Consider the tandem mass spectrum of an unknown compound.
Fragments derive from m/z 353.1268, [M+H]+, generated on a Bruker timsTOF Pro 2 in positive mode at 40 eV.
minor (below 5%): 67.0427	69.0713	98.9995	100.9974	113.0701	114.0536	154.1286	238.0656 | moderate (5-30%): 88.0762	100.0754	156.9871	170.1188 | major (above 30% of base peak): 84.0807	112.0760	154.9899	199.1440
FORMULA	C17H21ClN2O4
NAME	3-chloro-2-[3-(morpholine-4-carbonyl)piperidine-1-carbonyl]phenol
SMILES	C(=O)(c1c(O)cccc1Cl)N1CCCC(C(=O)N2CCOCC2)C1
